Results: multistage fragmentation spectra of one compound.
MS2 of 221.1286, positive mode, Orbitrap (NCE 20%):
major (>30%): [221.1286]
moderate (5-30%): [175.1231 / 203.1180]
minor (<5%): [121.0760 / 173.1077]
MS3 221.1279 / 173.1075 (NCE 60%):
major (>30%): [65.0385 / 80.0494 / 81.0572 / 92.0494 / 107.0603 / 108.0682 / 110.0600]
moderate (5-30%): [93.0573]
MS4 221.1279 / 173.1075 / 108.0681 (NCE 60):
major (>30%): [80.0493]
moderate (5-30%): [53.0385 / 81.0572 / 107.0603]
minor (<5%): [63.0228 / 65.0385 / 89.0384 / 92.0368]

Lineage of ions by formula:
C12H17N2O2+, minus CH4O2 gives C11H13N2+, minus C5H5 gives C6H8N2+
Question: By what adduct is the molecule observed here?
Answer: [M+H]+
Question: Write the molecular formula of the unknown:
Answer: C12H16N2O2
Question: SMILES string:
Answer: Cc1ccc(N2CCC(C(=O)O)CC2)nc1
